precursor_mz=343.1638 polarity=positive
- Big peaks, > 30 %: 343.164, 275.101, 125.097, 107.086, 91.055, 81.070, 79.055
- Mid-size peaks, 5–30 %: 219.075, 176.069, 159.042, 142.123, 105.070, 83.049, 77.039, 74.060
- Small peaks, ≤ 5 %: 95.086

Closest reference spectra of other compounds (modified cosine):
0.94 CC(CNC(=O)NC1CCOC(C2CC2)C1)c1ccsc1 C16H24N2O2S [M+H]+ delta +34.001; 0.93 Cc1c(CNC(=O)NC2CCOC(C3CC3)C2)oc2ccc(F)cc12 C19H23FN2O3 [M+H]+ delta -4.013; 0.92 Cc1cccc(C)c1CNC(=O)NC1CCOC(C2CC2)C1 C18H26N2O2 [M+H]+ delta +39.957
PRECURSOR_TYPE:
[M+H]+
Give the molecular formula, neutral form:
C17H21F3N2O2
Any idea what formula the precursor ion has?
C17H22F3N2O2+
Can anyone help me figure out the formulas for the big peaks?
275.101 C12H14F3N2O2+; 219.075 C9H10F3N2O+; 125.097 C8H13O+; 107.086 C8H11+; 91.055 C7H7+; 81.070 C6H9+; 79.055 C6H7+; 77.039 C6H5+
Which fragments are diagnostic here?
91.055 = benzyl/tropylium, 77.039 = phenyl
How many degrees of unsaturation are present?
7
Any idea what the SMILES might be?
O=C(NCCc1cc(F)c(F)c(F)c1)NC1CCOC(C2CC2)C1
Compound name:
1-(2-cyclopropyloxan-4-yl)-3-[2-(3,4,5-trifluorophenyl)ethyl]urea
MS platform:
Bruker timsTOF Pro 2
Which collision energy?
stepped 20/40/60 eV
Collision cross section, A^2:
171.6
